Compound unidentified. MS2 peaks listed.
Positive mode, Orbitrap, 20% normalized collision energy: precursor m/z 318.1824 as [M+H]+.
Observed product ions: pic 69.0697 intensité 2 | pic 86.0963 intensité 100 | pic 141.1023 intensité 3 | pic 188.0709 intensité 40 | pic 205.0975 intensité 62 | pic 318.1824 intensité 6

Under [M+H]+, neutral M equals 318.1824 - 1.0073 = 317.1751 Da.
My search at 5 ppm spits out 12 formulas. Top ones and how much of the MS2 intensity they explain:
C10H23N9OS +1.6 ppm, 100%
C8H25FN7O3P +3.4 ppm, 98%
C17H23N3O3 +3.7 ppm, 100%
Fragment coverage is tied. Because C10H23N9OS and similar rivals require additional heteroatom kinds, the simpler C17H23N3O3 is chosen (+3.7 ppm; RDBE 8).
Breaking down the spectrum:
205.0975 C11H13N2O2+, loss of C6H11NO
188.0709 C11H10NO2+, loss of C6H14N2O
141.1023 C7H13N2O+, loss of C10H11NO2
86.0963 C5H12N+, loss of C12H12N2O3; leucine/isoleucine immonium
The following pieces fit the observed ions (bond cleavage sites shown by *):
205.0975 *NC(Cc1c[nH]c2ccccc12)C(=O)O
188.0709 *C(Cc1c[nH]c2ccccc12)C(=O)O
141.1023 *C(*)NC(=O)C(N)C(C)CC
86.0963 *C(N)C(C)CC
Chemical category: Organic acids and derivatives > Carboxylic acids and derivatives > Amino acids, peptides, and analogues
Conclusion: isoleucyltryptophan, C17H23N3O3, CCC(C)C(N)C(=O)NC(Cc1c[nH]c2ccccc12)C(=O)O.
